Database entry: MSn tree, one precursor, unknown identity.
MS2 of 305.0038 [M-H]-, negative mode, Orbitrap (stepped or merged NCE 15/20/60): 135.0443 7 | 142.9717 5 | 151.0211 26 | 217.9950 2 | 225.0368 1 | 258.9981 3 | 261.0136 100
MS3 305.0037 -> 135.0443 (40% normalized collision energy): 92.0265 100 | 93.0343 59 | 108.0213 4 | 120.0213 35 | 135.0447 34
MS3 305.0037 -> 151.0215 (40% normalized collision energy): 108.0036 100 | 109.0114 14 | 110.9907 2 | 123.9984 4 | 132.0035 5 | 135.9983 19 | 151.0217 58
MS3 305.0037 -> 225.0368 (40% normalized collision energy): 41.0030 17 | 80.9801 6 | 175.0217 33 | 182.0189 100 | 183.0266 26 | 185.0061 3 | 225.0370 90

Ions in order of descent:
C15H10ClO3S- -(C7H3ClO2)-> C8H7OS-
C15H10ClO3S- -(CHClO2)-> C14H9OS-
formula: C15H11ClO3S
smiles: CC(=O)c1ccc(Sc2ccc(Cl)cc2C(=O)O)cc1
